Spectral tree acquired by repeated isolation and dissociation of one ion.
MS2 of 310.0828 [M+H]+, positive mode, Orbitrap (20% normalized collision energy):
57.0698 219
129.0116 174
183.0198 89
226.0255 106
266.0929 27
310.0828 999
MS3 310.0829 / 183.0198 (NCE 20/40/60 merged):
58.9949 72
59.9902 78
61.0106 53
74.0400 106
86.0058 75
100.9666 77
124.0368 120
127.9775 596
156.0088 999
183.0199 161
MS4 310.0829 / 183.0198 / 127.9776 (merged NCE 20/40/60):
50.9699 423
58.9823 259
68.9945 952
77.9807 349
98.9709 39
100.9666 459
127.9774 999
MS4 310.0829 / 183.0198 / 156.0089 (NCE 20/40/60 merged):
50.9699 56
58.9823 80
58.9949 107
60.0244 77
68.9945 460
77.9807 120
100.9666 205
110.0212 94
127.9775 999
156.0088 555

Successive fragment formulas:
C11H15F3N3O2S+, minus C6H9NO2 gives C5H6F3N2S+, minus C3H5N gives C2HF3NS+
C11H15F3N3O2S+, minus C6H9NO2 gives C5H6F3N2S+, minus CHN gives C4H5F3NS+
- What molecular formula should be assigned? C11H14F3N3O2S
- Structure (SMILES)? N(C(=O)C(C)(C)C)C1(C(F)(F)F)N=C2SCCN2C1=O
